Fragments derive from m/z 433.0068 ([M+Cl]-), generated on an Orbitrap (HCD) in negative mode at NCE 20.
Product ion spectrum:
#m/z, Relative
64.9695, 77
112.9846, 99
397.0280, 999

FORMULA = C17H13F3N2O2S2
SMILES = O=S(=O)(NCc1ccnc(-c2ccsc2)c1)c1ccccc1C(F)(F)F
